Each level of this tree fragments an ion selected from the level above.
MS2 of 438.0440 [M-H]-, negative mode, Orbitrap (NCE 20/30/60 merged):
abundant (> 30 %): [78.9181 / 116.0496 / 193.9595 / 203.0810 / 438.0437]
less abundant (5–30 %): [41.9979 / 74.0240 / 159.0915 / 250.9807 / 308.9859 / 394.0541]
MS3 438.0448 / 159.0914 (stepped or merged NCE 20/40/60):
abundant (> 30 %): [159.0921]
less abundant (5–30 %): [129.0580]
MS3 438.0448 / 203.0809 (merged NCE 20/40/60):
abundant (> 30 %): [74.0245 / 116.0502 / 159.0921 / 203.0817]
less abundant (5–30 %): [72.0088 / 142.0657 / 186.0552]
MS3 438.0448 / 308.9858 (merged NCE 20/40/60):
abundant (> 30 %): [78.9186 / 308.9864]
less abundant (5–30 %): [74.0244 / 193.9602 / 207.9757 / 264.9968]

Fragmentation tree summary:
C21H17BrN3O3-, minus C9H7N gives C12H10BrN2O3-
Neutral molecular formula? C21H18BrN3O3. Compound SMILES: O=C(Cn1ccc2c(Br)cccc21)NC(Cc1c[nH]c2ccccc12)C(=O)O.
